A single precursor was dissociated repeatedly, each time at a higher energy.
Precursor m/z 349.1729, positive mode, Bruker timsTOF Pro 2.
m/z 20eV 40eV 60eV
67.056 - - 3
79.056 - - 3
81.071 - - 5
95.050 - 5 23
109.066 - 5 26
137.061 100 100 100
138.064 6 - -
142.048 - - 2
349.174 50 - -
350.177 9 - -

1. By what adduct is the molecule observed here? [M+H]+
2. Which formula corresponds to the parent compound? C19H22F2N2O2
3. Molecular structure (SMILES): C1CC(CNC(=O)c2c(C)oc(C)c2C)CN1c1ccc(F)c(F)c1
4. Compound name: N-{[1-(3,4-difluorophenyl)pyrrolidin-3-yl]methyl}-2,4,5-trimethylfuran-3-carboxamide
